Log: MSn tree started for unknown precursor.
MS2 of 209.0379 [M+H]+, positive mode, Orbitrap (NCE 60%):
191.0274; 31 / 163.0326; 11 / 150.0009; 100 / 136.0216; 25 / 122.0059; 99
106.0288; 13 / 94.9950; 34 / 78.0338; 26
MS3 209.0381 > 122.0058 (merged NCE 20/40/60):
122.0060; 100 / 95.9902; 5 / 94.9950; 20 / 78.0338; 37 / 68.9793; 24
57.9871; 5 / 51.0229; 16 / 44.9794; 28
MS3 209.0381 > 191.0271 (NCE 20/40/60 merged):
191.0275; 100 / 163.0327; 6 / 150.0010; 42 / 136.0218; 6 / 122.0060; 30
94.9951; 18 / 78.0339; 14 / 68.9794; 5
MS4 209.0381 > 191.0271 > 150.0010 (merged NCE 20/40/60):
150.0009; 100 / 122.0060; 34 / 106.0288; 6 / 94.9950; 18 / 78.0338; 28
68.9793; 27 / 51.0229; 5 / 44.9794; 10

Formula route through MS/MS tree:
C9H9N2O2S+ -(H2O)-> C9H7N2OS+ -(C2H3N)-> C7H4NOS+
formula: C9H8N2O2S
name: 4-(2-methyl-1,3-thiazol-4-yl)-1H-pyrrole-3-carboxylic acid
smiles: Cc1nc(-c2c[nH]cc2C(=O)O)cs1
